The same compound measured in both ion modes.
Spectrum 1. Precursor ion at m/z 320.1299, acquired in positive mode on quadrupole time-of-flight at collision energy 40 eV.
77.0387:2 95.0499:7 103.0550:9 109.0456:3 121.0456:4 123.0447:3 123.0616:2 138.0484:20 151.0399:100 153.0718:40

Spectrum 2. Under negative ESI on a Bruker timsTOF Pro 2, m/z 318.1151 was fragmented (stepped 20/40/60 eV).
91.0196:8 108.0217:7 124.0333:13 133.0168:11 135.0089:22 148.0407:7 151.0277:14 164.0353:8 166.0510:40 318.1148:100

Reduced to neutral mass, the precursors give 319.1226 from 320.1299 as [M+H]+; 319.1224 from 318.1151 as [M-H]-.
Q: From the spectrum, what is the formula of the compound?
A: C17H18FNO4
Q: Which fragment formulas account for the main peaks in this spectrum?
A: from the [M+H]+ precursor, 153.0718 C9H10FO+; 138.0484 C8H7FO+; 121.0456 C8H6F+
Q: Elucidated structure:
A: COc1ccc(C(=O)NCCc2ccc(OC)c(F)c2)c(O)c1
